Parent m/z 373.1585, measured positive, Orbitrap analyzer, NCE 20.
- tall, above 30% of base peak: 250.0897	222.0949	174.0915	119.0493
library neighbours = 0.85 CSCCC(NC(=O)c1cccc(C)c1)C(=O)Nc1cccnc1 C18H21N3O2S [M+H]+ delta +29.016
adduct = [M+H]+
neutral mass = 372.1508
formula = C20H24N2O3S
precursor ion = C20H25N2O3S+
fragments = 222.0949 C12H16NOS+, 174.0915 C11H12NO+, 119.0493 C8H7O+
smiles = COc1ccc(NC(=O)C(CCSC)NC(=O)c2ccc(C)cc2)cc1
